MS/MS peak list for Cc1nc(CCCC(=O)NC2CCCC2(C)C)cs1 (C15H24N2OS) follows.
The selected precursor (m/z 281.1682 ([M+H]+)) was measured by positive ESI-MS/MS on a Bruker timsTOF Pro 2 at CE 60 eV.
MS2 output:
70.9954:14 82.0656:6 84.0032:2 97.0112:7 98.0186:3 99.0267:19 112.0220:92 126.0378:3 140.0535:100
CCS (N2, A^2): 170.8
